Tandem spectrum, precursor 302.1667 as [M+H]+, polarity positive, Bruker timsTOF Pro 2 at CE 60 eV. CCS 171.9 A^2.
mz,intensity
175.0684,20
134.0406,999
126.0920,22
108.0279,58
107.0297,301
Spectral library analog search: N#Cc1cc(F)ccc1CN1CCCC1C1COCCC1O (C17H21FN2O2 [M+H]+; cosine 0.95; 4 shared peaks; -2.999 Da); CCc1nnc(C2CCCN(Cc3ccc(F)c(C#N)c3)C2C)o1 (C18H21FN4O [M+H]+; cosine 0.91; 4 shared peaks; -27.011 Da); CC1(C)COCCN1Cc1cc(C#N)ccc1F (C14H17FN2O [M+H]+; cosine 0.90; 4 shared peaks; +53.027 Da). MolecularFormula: C17H20FN3O. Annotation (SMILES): N#Cc1cc(F)ccc1CN1CCC(C(=O)N2CCCC2)C1.
